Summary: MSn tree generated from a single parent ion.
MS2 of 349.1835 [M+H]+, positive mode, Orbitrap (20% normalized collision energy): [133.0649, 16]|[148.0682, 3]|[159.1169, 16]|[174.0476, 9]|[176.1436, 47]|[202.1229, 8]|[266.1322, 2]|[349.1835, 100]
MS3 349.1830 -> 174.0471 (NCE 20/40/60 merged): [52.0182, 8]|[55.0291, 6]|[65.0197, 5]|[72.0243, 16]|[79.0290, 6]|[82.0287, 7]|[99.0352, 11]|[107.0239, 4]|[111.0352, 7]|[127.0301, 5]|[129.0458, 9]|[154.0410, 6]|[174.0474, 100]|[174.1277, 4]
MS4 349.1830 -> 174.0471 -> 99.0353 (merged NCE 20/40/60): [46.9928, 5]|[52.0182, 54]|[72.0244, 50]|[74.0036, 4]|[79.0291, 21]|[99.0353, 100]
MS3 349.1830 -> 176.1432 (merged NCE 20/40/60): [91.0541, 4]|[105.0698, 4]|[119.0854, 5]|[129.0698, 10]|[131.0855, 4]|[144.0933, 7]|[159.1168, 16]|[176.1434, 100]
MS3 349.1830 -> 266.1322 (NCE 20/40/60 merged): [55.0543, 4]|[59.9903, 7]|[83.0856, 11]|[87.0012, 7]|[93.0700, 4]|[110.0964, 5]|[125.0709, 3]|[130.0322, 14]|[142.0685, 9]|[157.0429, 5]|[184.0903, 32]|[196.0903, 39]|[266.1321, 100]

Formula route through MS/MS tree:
C18H23F2N4O+ -(C12H17N)-> C6H6F2N3O+
C18H23F2N4O+ -(C6H5F2N3O)-> C12H18N+
formula: C18H22F2N4O
smiles: Cc1cc(C)cc(C2CCN(C(=O)Nc3cnn(CC(F)F)c3)C2)c1
